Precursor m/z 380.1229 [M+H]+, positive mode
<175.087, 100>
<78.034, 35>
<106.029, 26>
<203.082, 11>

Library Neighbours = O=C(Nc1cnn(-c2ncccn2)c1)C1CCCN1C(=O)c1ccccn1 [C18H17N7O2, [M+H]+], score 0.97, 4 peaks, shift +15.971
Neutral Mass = 379.1144
Candidate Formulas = C18H16F3N3O3 (+3.3 ppm), C16H27ClNO3PS (+4.9 ppm), C17H24ClF2NO2S (-7.4 ppm); 127 CHNOPSFCl formulas within 10 ppm
Formula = C18H16F3N3O3
Precursor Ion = C18H17F3N3O3+
Fragments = 203.082 C11H11N2O2+; 175.087 C10H11N2O+; 106.029 C6H4NO+; 78.034 C5H4N+
Smiles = O=C(Nc1ccc(OC(F)(F)F)cc1)C1CCCN1C(=O)c1ccccn1
Name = (2S)-1-(pyridine-2-carbonyl)-N-[4-(trifluoromethoxy)phenyl]pyrrolidine-2-carboxamide
Instrument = Bruker timsTOF Pro 2
Collision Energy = stepped 20/40/60 eV
Ccs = 189.5
